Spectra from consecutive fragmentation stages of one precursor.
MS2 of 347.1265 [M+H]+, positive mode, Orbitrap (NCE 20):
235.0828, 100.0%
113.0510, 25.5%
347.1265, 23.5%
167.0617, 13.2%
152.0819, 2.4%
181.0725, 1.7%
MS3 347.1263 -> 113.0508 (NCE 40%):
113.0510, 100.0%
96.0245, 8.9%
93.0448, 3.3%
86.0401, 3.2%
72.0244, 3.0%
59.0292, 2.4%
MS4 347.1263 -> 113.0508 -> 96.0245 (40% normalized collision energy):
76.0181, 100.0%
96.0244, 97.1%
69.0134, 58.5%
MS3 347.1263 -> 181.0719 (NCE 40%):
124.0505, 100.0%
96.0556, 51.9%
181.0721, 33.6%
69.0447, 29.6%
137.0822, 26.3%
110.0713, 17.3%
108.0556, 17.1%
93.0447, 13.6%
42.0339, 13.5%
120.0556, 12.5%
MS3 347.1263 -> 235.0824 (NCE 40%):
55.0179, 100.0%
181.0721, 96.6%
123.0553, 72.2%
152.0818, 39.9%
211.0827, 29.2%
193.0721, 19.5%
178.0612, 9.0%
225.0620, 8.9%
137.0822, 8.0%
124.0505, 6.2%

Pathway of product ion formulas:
C15H16FN6O3+ -(C10H10N4O3)-> C5H6FN2+ -(H3N)-> C5H3FN+
C15H16FN6O3+ -(C8H7FN2O)-> C7H9N4O2+
C15H16FN6O3+ -(C5H5FN2)-> C10H11N4O3+
{"formula": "C15H15FN6O3", "smiles": "Cn1c(=O)c2c(ncn2CCC(=O)Nc2ccncc2F)n(C)c1=O"}
